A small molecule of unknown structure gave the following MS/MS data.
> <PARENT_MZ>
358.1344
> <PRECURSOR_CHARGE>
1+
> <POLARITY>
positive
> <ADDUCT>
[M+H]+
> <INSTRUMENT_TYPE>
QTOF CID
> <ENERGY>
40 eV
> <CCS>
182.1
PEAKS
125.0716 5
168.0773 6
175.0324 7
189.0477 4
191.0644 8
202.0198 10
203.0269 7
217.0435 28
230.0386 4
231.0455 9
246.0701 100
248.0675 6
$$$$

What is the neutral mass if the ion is [M+H]+? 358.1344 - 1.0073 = 357.1271 Da.
How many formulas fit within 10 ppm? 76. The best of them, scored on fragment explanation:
C15H24N3O3PS -1.3 ppm, 98%
C12H22F2N3O5P +1.7 ppm, 95%
C17H19N5O2S +3.3 ppm, 95%
Coverage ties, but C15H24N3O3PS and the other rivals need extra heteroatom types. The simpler C17H19N5O2S is right (+3.3 ppm; RDBE 11).
Annotated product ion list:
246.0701 C12H12N3OS+, loss of C5H8N2O
230.0386 C11H8N3OS+, loss of C6H12N2O
217.0435 C11H9N2OS+, loss of C6H11N3O
203.0269 C10H7N2OS+, loss of C7H13N3O
191.0644 C10H11N2S+, loss of C7H9N3O2
189.0477 C10H9N2S+, loss of C7H11N3O2
175.0324 C9H7N2S+, loss of C8H13N3O2
168.0773 C7H10N3O2+, loss of C10H10N2S
125.0716 C6H9N2O+, loss of C11H11N3OS
Substructures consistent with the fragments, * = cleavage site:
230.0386 *N(*)C(=O)c1cnc(SC)n1-c1ccccc1
217.0435 *C(=O)c1cnc(SC)n1-c1ccccc1
203.0269 *Sc1ncc(C(*)=O)n1-c1ccccc1
191.0644 *c1cnc(SC)n1-c1ccccc1
Everything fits CSc1ncc(C(=O)N2CC(N3CCNC3=O)C2)n1-c1ccccc1, a C17H19N5O2S molecule.
